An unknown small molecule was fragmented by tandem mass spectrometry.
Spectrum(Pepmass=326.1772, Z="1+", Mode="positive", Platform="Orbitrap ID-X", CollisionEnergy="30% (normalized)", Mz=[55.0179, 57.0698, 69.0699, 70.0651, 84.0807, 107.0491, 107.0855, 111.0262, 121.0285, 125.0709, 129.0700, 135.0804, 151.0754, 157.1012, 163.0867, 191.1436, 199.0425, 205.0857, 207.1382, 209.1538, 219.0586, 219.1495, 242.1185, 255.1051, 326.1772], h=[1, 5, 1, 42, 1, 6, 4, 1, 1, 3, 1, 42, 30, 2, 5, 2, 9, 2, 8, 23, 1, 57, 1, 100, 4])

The [M+H]+ assignment implies a neutral mass of 326.1772 - 1.0073 = 325.1699 Da.
Formula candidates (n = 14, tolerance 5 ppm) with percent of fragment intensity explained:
C17H27NO3S -3.8 ppm, 80%
C13H23N7OS +4.4 ppm, 59%
C15H21F2N5O -4.6 ppm, 80%
Tie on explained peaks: C17H27NO3S vs C15H21F2N5O. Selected C17H27NO3S at -3.8 ppm, RDBE 5.
MS2 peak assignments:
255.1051 C13H19O3S+, loss of pyrrolidine (C4H9N)
199.0425 C9H11O3S+, loss of C8H17N
135.0804 C9H11O+, loss of C8H17NO2S
107.0855 C8H11+, loss of C9H17NO3S
70.0651 C4H8N+, loss of C13H20O3S; pyrrolinium (proline/pyrrolidine immonium)
57.0698 C4H9+, loss of C13H19NO3S; butyl cation
Fragmentation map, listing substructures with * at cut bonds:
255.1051 *S(=O)(=O)c1ccc(OCCCC)c(C(C)C)c1
199.0425 *Oc1ccc(S(*)(=O)=O)cc1C(C)C
135.0804 *Oc1ccc(*)cc1C(C)C
70.0651 *N1CCCC1
Pretty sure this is CCCCOc1ccc(S(=O)(=O)N2CCCC2)cc1C(C)C - formula checks out as C17H27NO3S.
